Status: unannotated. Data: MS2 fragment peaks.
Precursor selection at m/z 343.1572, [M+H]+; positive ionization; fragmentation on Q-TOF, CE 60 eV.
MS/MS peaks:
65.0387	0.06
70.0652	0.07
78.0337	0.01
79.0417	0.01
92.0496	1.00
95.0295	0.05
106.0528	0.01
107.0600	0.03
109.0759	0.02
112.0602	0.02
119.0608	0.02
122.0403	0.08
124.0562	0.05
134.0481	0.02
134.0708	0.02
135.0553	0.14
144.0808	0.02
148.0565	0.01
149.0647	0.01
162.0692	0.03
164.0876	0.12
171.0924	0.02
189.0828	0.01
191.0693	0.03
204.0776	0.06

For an [M+H]+ ion, the uncharged species has mass 343.1572 - 1.0073 = 342.1499 Da.
Accurate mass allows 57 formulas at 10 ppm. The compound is C18H19FN4O2 (+2.1 ppm, 11 rings plus double bonds).
Candidate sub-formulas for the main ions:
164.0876 C10H11FN+, loss of C8H9N3O2
135.0553 C7H7N2O+, loss of C11H13FN2O
122.0403 C7H5FN+, loss of C11H15N3O2
92.0496 C6H6N+, loss of C12H14FN3O2
70.0652 C4H8N+, loss of C14H12FN3O2
Bond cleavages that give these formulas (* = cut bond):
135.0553 *C(=O)NCc1ccccn1
122.0403 *CN(*)c1cccc(F)c1
92.0496 *Cc1ccccn1
The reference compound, O=C(NCc1ccccn1)NC1CCCN(c2cccc(F)c2)C1=O, has the formula C18H19FN4O2.
